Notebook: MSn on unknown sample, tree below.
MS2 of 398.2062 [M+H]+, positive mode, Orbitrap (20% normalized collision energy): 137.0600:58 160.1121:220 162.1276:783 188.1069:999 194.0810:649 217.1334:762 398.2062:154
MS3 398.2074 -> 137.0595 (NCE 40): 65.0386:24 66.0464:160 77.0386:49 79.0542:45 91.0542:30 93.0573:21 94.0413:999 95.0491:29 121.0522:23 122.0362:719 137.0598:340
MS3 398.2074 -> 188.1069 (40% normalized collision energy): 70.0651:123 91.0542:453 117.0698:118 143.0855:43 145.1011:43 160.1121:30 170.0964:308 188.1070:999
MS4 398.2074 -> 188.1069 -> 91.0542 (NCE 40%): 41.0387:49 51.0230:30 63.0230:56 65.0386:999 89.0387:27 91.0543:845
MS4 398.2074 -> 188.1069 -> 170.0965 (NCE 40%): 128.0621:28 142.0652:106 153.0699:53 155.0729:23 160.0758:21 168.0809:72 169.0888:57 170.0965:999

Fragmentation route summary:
C22H28N3O4+ -(C14H19N3O2)-> C8H9O2+
C22H28N3O4+ -(C10H14N2O3)-> C12H14NO+ -(C5H7NO)-> C7H7+
C22H28N3O4+ -(C10H14N2O3)-> C12H14NO+ -(H2O)-> C12H12N+
Formula	C22H27N3O4
Smiles	COc1cc(CNC(=O)N2CCCC2Cc2ccccc2)ccc1OCC(N)=O
